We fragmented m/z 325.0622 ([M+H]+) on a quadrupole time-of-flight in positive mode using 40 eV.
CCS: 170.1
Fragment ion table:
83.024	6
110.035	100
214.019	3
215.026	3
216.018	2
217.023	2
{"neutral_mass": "324.0545", "formula": "C14H14Cl2N4O", "smiles": "Cc1c(Cl)cc2c(c1Cl)CCCN2C(=O)c1ncn(C)n1"}
